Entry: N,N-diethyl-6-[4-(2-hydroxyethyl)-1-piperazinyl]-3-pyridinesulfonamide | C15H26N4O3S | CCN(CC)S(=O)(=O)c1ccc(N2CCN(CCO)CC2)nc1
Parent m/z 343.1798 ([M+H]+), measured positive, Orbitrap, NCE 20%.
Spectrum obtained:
[72.0805/0.03,185.0378/0.05,206.1288/0.24,256.1114/0.48,270.0908/0.25,343.1798/1.00]
